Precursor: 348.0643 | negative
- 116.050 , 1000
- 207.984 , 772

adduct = [M+Cl]-
formula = C17H15NO5
fragments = 116.050 C8H6N-
name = Parcetasal
smiles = CC(=O)Nc1ccc(OC2(C)OC(=O)c3ccccc3O2)cc1
instrument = Orbitrap ID-X
collision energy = 60% (normalized)
